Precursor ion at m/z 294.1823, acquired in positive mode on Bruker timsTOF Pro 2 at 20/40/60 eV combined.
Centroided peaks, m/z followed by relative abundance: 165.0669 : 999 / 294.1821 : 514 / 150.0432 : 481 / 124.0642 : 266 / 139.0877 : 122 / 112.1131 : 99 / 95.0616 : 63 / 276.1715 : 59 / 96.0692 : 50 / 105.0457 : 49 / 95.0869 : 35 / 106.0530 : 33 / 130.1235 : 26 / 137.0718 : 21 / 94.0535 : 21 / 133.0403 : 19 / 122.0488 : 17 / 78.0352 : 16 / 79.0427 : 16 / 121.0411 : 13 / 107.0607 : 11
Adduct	[M+H]+
Neutral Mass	293.1739
Formula	C15H23N3O3
Smiles	COc1ncc(C)cc1NC(=O)NCC1(O)CCCCC1
